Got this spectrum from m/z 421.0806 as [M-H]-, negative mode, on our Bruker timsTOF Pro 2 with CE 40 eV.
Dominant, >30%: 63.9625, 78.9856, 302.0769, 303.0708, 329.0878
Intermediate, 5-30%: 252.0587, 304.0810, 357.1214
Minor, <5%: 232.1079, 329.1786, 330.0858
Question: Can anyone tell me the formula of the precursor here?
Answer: C21H17N4O2S2-
Question: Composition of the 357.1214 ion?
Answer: C21H17N4S-
Question: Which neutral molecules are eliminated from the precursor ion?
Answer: O2S (sulfur dioxide) to 357.1214
Question: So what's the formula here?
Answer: C21H18N4O2S2
Question: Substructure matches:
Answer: aniline nitrogen; benzene ring; pyridine; thiophene; pyrimidine
Question: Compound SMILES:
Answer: O=S1(=O)CCC(Nc2nc(-c3ccccn3)nc3scc(-c4ccccc4)c23)C1
Question: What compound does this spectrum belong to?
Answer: 3-{[5-phenyl-2-(pyridin-2-yl)thieno[2,3-d]pyrimidin-4-yl]amino}-1lambda6-thiolane-1,1-dione
